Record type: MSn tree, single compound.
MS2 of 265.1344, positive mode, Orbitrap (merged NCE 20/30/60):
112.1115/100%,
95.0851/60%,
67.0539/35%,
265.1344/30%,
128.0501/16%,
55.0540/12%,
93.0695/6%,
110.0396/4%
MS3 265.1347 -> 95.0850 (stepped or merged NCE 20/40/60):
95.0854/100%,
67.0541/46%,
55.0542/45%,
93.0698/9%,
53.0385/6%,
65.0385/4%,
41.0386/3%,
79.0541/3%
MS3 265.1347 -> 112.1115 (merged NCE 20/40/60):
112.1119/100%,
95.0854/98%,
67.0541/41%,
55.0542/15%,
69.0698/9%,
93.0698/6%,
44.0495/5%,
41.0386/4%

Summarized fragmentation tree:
C14H18FN2O2+ -(C7H7FN2O2)-> C7H11+
C14H18FN2O2+ -(C7H4FNO2)-> C7H14N+
1. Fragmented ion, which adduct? [M+H]+
2. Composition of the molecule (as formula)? C14H17FN2O2
3. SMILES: OC1(CNc2nc3c(F)cccc3o2)CCCCC1
